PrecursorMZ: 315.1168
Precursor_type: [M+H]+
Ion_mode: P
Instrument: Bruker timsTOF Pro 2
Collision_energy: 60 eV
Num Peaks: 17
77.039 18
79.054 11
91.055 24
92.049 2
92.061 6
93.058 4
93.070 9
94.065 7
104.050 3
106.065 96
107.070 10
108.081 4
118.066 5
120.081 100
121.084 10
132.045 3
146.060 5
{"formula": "C17H18N2O2S", "smiles": "Cc1ccc(NC(=O)CSCC(=O)Nc2ccccc2)cc1"}
